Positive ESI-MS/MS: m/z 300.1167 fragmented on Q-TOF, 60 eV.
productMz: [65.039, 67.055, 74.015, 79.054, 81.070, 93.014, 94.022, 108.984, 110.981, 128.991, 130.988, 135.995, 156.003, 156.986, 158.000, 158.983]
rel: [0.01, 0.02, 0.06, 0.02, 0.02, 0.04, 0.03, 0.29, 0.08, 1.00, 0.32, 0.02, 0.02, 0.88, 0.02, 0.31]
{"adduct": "[M+H]+", "formula": "C15H19ClFNO2", "smiles": "O=C(NC(CO)CC1CCCC1)c1c(F)cccc1Cl", "name": "2-chloro-N-(1-cyclopentyl-3-hydroxypropan-2-yl)-6-fluorobenzamide"}
